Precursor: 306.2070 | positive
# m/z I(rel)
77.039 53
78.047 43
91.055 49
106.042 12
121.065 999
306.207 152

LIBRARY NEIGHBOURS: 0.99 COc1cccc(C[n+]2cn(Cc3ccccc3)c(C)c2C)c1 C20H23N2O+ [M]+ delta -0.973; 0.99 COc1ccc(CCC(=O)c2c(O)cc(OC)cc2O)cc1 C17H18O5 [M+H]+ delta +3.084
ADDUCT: [M+H]+
NEUTRAL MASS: 305.1991
FORMULA: C18H27NO3
RDBE: 6
SMILES: CCOC1CC(O)C12CCN(Cc1ccc(OC)cc1)CC2
INSTRUMENT: Bruker timsTOF Pro 2
COLLISION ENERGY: stepped 20/40/60 eV
CCS: 175.0
